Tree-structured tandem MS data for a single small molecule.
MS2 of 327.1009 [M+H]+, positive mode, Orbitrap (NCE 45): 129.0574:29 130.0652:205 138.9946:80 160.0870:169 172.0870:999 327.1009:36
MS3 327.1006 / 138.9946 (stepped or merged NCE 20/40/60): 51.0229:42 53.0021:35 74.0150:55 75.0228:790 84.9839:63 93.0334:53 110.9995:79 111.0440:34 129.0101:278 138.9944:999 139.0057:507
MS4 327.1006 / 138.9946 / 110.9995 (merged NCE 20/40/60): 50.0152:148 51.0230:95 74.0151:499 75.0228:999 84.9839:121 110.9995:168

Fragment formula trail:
C17H16ClN4O+, minus C10H12N4 gives C7H4ClO+, minus CO gives C6H4Cl+
So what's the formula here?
C17H15ClN4O
Resolved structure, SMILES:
Cn1nc(-c2ccccn2)cc1CNC(=O)c1cccc(Cl)c1
